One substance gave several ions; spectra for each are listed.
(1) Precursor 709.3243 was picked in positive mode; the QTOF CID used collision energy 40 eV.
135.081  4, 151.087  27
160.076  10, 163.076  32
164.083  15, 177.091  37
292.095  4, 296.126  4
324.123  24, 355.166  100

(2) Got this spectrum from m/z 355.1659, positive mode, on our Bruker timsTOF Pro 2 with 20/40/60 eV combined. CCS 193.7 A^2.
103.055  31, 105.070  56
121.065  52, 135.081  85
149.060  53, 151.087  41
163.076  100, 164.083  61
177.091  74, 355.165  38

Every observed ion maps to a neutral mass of 354.1585 from 709.3243 as [2M+H]+; 354.1586 from 355.1659 as [M+H]+.
FORMULA	C20H22N2O4
FRAGMENTS	from the [M+H]+ precursor, 177.091 C11H13O2+; 164.083 C10H12O2+; 163.076 C10H11O2+; 135.081 C9H11O+; 105.070 C8H9+
SMILES	C=CCc1cc(OC)ccc1OCC(=O)Nc1cccc(C(=O)NC)c1
NAME	3-{2-[4-methoxy-2-(prop-2-en-1-yl)phenoxy]acetamido}-N-methylbenzamide
